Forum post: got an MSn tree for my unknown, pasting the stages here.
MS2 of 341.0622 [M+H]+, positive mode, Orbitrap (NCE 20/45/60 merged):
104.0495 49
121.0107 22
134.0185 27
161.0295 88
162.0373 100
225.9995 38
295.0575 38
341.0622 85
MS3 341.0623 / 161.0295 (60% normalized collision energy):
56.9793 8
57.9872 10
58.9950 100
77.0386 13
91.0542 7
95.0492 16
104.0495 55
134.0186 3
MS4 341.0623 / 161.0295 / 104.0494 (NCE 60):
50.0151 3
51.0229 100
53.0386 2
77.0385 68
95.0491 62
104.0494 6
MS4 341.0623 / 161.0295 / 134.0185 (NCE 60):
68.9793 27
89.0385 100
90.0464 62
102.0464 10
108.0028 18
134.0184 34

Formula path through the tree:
C14H17N2O4S2+, minus C5H10NO4S gives C9H7NS+, minus CHN gives C8H6S+
- Deduce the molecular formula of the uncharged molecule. C14H16N2O4S2
- Annotated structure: CC(C)C(NS(=O)(=O)c1cnc(-c2ccccc2)s1)C(=O)O
